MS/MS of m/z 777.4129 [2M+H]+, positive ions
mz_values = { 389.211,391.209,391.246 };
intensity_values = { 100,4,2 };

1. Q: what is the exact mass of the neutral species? 388.2030
2. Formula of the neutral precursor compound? C21H29ClN4O
3. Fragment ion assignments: 389.211 C21H30ClN4O+
4. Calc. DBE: 9
5. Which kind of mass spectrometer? Bruker timsTOF Pro 2
6. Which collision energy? 20 eV
7. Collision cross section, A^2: 286.2
